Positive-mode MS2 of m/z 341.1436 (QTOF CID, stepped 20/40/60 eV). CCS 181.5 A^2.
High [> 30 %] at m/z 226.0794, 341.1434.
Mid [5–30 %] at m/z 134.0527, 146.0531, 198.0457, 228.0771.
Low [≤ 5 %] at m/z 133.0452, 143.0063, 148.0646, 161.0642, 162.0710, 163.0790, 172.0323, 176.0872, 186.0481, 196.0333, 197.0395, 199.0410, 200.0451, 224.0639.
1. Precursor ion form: [M+H]+
2. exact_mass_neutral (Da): 340.1354
3. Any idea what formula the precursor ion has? C17H23ClFN2O2+
4. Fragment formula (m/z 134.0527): C9H7F+
5. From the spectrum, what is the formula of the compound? C17H22ClFN2O2
6. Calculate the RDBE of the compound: 7
7. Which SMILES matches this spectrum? CCN1CCC(NC(=O)C2CCOC2)C1c1ccc(Cl)c(F)c1
